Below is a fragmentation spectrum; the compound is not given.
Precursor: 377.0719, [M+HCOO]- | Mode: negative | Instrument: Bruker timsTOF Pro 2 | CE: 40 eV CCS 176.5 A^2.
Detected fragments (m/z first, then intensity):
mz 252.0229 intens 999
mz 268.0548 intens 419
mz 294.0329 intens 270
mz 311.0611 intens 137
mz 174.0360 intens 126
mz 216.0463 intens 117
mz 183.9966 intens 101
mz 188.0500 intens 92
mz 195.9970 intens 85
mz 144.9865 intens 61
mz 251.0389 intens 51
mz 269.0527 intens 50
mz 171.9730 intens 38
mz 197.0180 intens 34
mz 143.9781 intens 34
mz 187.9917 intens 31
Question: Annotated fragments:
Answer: 294.0329 C14H10ClFNO3-, 268.0548 C13H12ClFNO2-, 252.0229 C12H8ClFNO2-
Question: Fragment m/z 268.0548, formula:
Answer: C13H12ClFNO2-
Question: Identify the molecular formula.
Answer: C14H15ClF2N2O3
Question: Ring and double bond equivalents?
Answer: 7
Question: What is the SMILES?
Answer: NC(=O)CC1(O)CCCN(C(=O)c2ccc(F)c(Cl)c2F)C1
Question: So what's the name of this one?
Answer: 2-[1-(3-chloro-2,4-difluorobenzoyl)-3-hydroxypiperidin-3-yl]acetamide
